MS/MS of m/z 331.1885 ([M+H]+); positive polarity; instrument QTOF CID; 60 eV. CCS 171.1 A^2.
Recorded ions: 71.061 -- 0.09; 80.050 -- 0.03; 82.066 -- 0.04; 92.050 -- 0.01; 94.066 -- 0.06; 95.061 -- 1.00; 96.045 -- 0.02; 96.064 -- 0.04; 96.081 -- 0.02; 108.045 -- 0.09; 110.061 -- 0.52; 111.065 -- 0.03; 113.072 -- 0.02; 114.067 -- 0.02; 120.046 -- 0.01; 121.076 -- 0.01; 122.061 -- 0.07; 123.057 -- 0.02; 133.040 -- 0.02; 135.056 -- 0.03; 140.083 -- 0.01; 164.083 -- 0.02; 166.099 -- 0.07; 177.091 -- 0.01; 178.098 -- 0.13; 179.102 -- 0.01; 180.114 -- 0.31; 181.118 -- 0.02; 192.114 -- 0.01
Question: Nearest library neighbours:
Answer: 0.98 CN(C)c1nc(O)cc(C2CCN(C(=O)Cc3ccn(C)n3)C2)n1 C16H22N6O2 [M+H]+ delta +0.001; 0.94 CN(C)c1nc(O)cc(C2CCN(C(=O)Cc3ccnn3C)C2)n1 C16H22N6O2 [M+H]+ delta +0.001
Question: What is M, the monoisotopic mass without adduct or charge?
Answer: 330.1804
Question: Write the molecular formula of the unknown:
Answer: C16H22N6O2
Question: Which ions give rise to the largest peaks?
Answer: 180.114 C9H14N3O+; 178.098 C9H12N3O+; 110.061 C6H8NO+; 108.045 C6H6NO+; 95.061 C5H7N2+
Question: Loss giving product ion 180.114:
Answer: C7H9N3O
Question: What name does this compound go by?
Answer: 1-{3-[2-(dimethylamino)-6-hydroxypyrimidin-4-yl]pyrrolidin-1-yl}-2-(1-methyl-1H-pyrazol-4-yl)ethan-1-one
Question: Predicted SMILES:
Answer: CN(C)c1nc(O)cc(C2CCN(C(=O)Cc3cnn(C)c3)C2)n1
